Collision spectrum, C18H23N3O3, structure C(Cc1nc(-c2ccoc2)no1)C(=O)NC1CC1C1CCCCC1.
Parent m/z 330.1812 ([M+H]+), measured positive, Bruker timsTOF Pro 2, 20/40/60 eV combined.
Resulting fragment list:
191.046 (999, C9H7N2O3+), 163.051 (954, C8H7N2O2+), 81.070 (609, C6H9+), 135.056 (479, C7H7N2O+), 120.045 (327), 222.150 (319), 123.118 (301, C9H15+), 107.061 (252, C6H7N2+)
